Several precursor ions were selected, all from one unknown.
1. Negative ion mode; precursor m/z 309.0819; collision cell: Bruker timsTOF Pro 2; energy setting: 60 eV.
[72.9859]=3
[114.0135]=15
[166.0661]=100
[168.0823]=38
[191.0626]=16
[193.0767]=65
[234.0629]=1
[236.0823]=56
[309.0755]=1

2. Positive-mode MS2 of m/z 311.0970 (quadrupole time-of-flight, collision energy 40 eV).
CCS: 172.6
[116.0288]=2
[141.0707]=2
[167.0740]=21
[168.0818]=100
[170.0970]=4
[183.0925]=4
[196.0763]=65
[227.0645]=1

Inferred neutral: 310.0892 from 309.0819 as [M-H]-; 310.0897 from 311.0970 as [M+H]+
Formula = C16H14N4OS
Fragments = from the [M-H]- precursor, 193.0767 C13H9N2-; 191.0626 C13H7N2-; 168.0823 C12H10N-; 166.0661 C12H8N-; 114.0135 C3H4N3S-
Smiles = Cc1nnc(NC(=O)c2c3c(nc4ccccc24)CCC3)s1
